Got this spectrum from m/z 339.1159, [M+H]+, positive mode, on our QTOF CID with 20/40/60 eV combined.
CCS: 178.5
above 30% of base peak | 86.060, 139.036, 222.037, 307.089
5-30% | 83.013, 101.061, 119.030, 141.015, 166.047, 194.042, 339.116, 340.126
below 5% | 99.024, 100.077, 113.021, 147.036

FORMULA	C16H16F2N2O4
SMILES	C(CCC(=O)OC)NC(=O)Cc1coc(-c2ccc(F)c(F)c2)n1
